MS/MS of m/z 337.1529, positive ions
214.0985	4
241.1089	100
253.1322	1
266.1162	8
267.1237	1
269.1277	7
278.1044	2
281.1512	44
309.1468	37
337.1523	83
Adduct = [M+H]+
Neutral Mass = 336.1447
Formula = C16H16N8O
Fragments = 241.1089 C13H13N4O+
Rdbe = 13
Smiles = Cc1cc(C)cc(-n2ncc3c(=O)n(Cc4nnn(C)n4)cnc32)c1
Instrument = Bruker timsTOF Pro 2
Collision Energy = 20 eV
Ccs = 185.9
